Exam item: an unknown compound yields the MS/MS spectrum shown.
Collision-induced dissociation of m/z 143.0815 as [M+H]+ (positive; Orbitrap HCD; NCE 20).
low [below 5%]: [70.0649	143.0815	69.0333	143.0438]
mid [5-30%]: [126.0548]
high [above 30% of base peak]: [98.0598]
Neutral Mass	142.0742
Precursor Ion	C6H11N2O2+
Fragments	126.0548 C6H8NO2+, 98.0598 C5H8NO+, 70.0649 C4H8N+
Neutral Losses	H3N (ammonia) to 126.0548; CH3NO (formamide (or NH3 + CO)) to 98.0598
Diagnostic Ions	70.0649 = pyrrolinium (proline/pyrrolidine immonium)
Formula	C6H10N2O2
Rdbe	3
Class	Organic acids and derivatives > Carboxylic acids and derivatives > Amino acids, peptides, and analogues
Groups	amide; lactam
Smiles	NC(=O)CN1CCCC1=O
Name	piracetam
